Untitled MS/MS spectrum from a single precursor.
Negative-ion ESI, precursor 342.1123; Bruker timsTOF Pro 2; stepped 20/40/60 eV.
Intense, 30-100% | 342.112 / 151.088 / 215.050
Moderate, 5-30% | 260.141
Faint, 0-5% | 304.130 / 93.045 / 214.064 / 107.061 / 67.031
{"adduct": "[M-H]-", "precursor_ion": "C14H20N3O5S-", "formula": "C14H21N3O5S", "groups": "carboxylic acid; sulfonamide; pyrrolidine; pyrazole", "smiles": "CC1CCC(C(=O)O)N1S(=O)(=O)c1cnn(C2CCOCC2)c1"}
